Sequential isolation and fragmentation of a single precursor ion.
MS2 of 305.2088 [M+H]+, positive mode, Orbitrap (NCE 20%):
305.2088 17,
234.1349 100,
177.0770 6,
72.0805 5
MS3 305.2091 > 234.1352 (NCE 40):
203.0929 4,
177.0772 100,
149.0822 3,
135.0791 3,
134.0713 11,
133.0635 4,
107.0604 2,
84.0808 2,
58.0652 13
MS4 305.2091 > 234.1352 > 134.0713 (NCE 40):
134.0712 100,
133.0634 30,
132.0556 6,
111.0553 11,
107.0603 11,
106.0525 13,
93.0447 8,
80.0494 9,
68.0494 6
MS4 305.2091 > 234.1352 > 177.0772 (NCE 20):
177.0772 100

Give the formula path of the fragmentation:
C15H25N6O+ -(C4H9N)-> C11H16N5O+ -(C4H8N2O)-> C7H8N3+
C15H25N6O+ -(C4H9N)-> C11H16N5O+ -(C3H7N)-> C8H9N4O+
Formula: C15H24N6O
Smiles: CN1CCN(c2nccc(CNC(=O)N3CCCC3)n2)CC1
